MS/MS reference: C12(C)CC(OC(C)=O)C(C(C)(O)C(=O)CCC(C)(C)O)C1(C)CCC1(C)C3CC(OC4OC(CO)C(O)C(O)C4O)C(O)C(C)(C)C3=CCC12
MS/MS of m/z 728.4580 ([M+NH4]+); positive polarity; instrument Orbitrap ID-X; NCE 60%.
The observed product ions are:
m/e|Abund %|ion
69.0697|34|C5H9+
81.0696|29|C6H9+
85.0282|22|C4H5O2+
93.0697|24|C7H9+
95.0854|100|C7H11+
105.0697|21|C8H9+
107.0854|32|C8H11+
109.1010|26|C8H13+
113.0960|80|C7H13O+
119.0854|30|C9H11+
121.1011|40|C9H13+
133.1011|24|C10H13+
145.1012|24|C11H13+
159.1169|29|C12H15+
171.1171|23|C13H15+
183.1171|22|C14H15+
